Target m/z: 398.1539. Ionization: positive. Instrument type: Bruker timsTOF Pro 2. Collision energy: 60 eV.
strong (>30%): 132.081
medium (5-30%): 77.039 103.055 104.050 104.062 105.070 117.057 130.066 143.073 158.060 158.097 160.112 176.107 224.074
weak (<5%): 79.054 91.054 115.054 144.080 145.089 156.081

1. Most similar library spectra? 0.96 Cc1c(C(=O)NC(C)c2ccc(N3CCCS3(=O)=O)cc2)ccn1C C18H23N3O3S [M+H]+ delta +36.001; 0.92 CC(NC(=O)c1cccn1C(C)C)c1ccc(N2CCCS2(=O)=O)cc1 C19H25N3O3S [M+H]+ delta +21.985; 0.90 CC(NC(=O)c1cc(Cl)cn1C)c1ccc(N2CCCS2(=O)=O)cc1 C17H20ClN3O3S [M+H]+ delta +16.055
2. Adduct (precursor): [M+H]+
3. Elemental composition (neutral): C21H23N3O3S
4. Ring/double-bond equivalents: 12
5. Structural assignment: Cc1[nH]c2ccccc2c1C(=O)NC(C)c1ccc(N2CCCS2(=O)=O)cc1
